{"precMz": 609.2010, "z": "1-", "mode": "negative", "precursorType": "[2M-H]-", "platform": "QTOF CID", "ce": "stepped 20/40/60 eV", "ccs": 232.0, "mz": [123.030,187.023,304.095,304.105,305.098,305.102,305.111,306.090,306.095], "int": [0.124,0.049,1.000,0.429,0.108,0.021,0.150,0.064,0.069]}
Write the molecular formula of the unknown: C14H16ClN5O
What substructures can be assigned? amide; benzene ring; pyrrolidine; aryl chloride
Candidate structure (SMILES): O=C(CCc1nn[nH]n1)N1CCCC1c1ccc(Cl)cc1
Name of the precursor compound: 1-[2-(4-chlorophenyl)pyrrolidin-1-yl]-3-(2H-1,2,3,4-tetrazol-5-yl)propan-1-one
